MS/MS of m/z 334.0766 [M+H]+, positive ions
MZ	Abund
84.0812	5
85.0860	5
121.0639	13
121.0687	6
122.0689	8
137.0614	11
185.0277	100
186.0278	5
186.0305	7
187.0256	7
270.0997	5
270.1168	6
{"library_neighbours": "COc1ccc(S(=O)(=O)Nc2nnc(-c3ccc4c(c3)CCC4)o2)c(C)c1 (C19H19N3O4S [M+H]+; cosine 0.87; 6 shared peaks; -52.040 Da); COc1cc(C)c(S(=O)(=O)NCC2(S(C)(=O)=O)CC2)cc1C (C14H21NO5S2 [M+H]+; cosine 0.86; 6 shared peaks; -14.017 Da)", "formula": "C13H19NO5S2", "fragments": "270.1168 C13H20NO3S+; 185.0277 C8H9O3S+; 121.0639 C8H9O+", "neutral_losses": "O2S (sulfur dioxide) to 270.1168", "groups": "sulfone, methoxy, sulfonamide, benzene ring", "smiles": "COc1ccc(S(=O)(=O)NC2CS(=O)(=O)C2(C)C)c(C)c1", "name": "N-[(3S)-2,2-dimethyl-1,1-dioxo-1lambda6-thietan-3-yl]-4-methoxy-2-methylbenzene-1-sulfonamide", "instrument": "Bruker timsTOF Pro 2", "collision_energy": "20 eV"}
